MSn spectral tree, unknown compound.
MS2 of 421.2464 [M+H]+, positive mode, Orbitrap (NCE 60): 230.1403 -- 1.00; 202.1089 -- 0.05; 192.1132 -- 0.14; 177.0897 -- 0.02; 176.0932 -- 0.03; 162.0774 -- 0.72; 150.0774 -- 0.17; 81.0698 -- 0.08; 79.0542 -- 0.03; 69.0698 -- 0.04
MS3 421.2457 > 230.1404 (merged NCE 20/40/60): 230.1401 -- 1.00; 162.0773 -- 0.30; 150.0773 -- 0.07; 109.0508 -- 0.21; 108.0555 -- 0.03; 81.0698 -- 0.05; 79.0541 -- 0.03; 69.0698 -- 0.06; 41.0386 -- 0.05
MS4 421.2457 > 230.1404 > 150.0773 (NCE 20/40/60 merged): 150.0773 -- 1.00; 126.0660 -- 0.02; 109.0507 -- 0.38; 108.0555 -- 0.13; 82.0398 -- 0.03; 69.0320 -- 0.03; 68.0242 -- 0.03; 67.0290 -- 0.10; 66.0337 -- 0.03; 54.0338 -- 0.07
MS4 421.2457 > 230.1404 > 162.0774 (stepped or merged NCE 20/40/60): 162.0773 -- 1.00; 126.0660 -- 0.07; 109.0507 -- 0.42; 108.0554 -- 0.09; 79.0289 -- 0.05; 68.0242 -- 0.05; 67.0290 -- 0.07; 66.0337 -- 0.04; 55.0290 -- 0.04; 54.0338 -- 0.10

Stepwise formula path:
C22H29N8O+ -(C10H13N3O)-> C12H16N5+ -(C6H8)-> C6H8N5+
C22H29N8O+ -(C10H13N3O)-> C12H16N5+ -(C5H8)-> C7H8N5+
Formula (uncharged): C22H28N8O. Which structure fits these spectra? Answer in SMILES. Cc1cc(N2CCC(COc3ccc4nc(C(C)(C)C)cn4n3)CC2)n2ncnc2n1.
